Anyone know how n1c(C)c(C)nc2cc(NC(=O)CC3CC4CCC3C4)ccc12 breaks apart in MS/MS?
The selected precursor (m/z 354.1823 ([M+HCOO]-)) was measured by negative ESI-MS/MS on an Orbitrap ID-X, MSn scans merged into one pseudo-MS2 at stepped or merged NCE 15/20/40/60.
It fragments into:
(44.9978 13)
(172.0878 69)
(308.1767 100)
